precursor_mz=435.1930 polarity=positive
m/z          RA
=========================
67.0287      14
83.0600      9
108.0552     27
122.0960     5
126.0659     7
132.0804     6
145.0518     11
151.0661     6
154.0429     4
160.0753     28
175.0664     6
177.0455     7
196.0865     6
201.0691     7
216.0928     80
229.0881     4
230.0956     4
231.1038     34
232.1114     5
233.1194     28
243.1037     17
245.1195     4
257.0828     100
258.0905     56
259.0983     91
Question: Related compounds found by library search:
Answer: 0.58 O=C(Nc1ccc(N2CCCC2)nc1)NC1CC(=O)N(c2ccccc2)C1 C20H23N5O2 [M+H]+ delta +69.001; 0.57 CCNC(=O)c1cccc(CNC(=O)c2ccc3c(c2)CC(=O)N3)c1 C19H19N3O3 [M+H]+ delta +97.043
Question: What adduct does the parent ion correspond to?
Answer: [M+H]+
Question: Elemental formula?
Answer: C23H23FN6O2
Question: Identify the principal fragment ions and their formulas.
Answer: 257.0828 C13H10FN4O+; 160.0753 C10H10NO+; 132.0804 C9H10N+; 122.0960 C8H12N+
Question: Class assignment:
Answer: Organoheterocyclic compounds > Azoles > Triazoles
Question: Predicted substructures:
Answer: amide; aniline nitrogen; benzene ring; pyrimidine; aryl fluoride
Question: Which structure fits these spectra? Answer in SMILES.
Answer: CCc1ccc(NC(=O)Cn2nc3cc(C)nc(Nc4ccc(F)c(C)c4)n3c2=O)cc1
Question: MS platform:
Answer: Orbitrap ID-X
Question: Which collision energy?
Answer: 60% (normalized)
